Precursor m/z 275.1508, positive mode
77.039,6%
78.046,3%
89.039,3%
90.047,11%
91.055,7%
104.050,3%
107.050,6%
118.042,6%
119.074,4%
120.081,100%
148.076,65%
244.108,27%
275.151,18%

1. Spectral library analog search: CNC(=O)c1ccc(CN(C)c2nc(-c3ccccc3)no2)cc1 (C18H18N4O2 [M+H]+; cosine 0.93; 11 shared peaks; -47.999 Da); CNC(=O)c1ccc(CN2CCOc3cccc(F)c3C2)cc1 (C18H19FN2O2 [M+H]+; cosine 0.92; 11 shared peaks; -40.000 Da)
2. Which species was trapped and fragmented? [M+H]+
3. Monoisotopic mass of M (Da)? 274.1430
4. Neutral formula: C14H18N4O2
5. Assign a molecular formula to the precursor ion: C14H19N4O2+
6. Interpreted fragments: 244.108 C13H14N3O2+; 148.076 C9H10NO+; 120.081 C8H10N+; 119.074 C8H9N+; 107.050 C7H7O+; 91.055 C7H7+; 90.047 C7H6+; 77.039 C6H5+
7. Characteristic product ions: 91.055 = benzyl/tropylium, 77.039 = phenyl
8. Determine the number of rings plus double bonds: 8
9. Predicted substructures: amide; benzene ring
10. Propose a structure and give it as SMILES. c1cc(C(=O)NC)ccc1CNc1nnc(CCC)o1
11. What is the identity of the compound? N-methyl-4-{[(5-propyl-1,3,4-oxadiazol-2-yl)amino]methyl}benzamide
12. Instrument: Bruker timsTOF Pro 2
13. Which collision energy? 20/40/60 eV combined
14. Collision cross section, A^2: 171.4
